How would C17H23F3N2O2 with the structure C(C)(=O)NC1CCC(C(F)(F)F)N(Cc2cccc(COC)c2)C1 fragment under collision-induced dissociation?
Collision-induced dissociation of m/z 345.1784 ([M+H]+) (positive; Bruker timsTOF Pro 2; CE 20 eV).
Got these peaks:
strong (>30%): 345.179 313.153 135.081 105.070
weak (<5%): 286.142 254.116 209.090
